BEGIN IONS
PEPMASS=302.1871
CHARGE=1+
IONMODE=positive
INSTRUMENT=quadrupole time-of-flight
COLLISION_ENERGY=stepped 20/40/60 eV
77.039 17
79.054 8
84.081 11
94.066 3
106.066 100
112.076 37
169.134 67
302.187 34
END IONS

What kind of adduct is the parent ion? [M+H]+
So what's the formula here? C17H23N3O2
Product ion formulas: 169.134 C9H17N2O+; 112.076 C6H10NO+; 106.066 C7H8N+; 84.081 C5H10N+; 77.039 C6H5+
Structural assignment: O=C(NC1CC1)C1CCN(C(=O)CNc2ccccc2)CC1
